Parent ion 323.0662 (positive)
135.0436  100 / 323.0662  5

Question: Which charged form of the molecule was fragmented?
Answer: [M+H]+
Question: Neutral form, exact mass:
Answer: 322.0588
Question: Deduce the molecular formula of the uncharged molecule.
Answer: C15H12F2N2O2S
Question: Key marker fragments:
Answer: 135.0436 = methylenedioxybenzyl or methoxybenzoyl
Question: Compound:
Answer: N-(1,3-benzodioxol-5-ylmethyl)-N'-(3,5-difluorophenyl)thiourea
Question: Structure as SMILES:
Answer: Fc1cc(F)cc(NC(=S)NCc2ccc3c(c2)OCO3)c1
Question: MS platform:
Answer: Orbitrap ID-X
Question: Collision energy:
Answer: NCE 15%
